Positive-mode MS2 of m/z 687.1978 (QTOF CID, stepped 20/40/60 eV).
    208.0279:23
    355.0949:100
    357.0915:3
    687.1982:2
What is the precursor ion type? [2M+Na]+
So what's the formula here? C16H17ClN4O2
Annotation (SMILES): Nc1nccnc1C(=O)NC1(Cc2ccc(Cl)cc2)CCOC1
State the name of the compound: 3-amino-N-{3-[(4-chlorophenyl)methyl]oxolan-3-yl}pyrazine-2-carboxamide
